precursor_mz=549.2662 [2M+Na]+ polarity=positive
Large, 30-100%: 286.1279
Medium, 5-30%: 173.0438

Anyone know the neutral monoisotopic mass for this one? 263.1382
Which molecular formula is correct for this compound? C12H17N5O2
Which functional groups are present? amide; lactam
SMILES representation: CC1(C(=O)Nc2nncn2C2CC2)CCCNC1=O
Instrument: Bruker timsTOF Pro 2
Which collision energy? 40 eV
Collision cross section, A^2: 235.5
